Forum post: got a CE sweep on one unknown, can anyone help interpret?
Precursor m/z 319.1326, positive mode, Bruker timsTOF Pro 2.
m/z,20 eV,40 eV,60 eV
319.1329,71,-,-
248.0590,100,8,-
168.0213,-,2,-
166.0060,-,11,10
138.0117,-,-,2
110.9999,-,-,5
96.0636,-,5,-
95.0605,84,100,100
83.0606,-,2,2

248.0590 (C12H11ClN3O+) rules the low-energy spectrum, and 95.0605 (C5H7N2+) rules the high-energy one.
Precursor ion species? [M+H]+
So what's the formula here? C16H19ClN4O
Predicted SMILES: Cn1ccnc1CNc1ccc(Cl)cc1C(=O)N1CCCC1
What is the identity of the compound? 4-chloro-N-[(1-methyl-1H-imidazol-2-yl)methyl]-2-(pyrrolidine-1-carbonyl)aniline
